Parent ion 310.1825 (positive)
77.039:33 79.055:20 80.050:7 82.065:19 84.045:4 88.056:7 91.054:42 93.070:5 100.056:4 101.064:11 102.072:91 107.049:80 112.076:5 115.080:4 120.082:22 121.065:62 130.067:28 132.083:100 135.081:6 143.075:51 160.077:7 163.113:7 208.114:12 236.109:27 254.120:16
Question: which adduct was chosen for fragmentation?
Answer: [M+H]+
Question: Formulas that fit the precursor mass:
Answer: C17H24FNO3 (+3.9 ppm), C13H23N7S (+5.4 ppm), C10H27N7S2 (-5.5 ppm), C12H25ClFN5O (+6.7 ppm), C20H23NO2 (+7.6 ppm); 18 CHNOPSFCl formulas within 10 ppm
Question: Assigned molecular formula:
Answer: C17H24FNO3
Question: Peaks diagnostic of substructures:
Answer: 77.039 = phenyl
Question: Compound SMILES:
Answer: CC(C)(C)c1ccccc1OCC(=O)N1CC(F)CC1CO
Question: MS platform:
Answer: Bruker timsTOF Pro 2
Question: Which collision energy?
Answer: 40 eV
